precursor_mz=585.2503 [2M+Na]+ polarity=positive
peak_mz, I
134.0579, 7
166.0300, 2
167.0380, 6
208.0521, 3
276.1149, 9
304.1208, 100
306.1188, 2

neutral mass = 281.1310
formula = C12H19N5OS
precursor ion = C24H38N10NaO2S2+
fragments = 304.1208 C12H19N5NaOS+, 167.0380 C6H7N4S+, 134.0579 C6H9NNaO+
smiles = O=C1NCCCCC1Sc1nnnn1C1CCCC1
instrument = Bruker timsTOF Pro 2
collision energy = stepped 20/40/60 eV
ccs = 239.2
